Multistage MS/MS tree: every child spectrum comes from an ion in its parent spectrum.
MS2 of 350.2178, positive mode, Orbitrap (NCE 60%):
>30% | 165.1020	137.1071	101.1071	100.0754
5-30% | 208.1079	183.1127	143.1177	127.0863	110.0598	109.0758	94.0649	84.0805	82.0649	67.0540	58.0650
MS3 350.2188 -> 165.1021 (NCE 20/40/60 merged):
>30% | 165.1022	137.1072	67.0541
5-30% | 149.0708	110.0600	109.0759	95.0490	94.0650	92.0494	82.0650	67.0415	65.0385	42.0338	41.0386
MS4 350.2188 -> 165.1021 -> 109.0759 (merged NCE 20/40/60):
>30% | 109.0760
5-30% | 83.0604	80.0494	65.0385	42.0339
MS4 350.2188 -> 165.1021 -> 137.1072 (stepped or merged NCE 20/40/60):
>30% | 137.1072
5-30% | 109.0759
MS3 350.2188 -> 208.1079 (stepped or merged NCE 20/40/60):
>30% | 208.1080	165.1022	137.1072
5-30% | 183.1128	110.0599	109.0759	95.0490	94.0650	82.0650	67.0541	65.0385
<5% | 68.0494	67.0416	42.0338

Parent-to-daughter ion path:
C17H28N5O3+ -(C8H15N3O2)-> C9H13N2O+ -(C3H4O)-> C6H9N2+
C17H28N5O3+ -(C8H15N3O2)-> C9H13N2O+ -(CO)-> C8H13N2+
C17H28N5O3+ -(C7H14N2O)-> C10H14N3O2+
1. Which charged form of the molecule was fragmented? [M+H]+
2. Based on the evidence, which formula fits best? C17H27N5O3
3. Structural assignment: CCc1n[nH]c(=O)c(CNC(=O)N2CCCN(C(C)=O)CC2)c1CC
